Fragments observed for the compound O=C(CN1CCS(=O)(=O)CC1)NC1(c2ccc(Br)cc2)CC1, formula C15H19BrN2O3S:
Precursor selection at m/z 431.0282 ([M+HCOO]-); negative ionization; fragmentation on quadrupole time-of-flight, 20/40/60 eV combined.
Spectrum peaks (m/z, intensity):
385.0230 -> 100
267.0141 -> 37
78.9192 -> 25
293.0270 -> 11
321.0617 -> 5
CCS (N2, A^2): 190.4
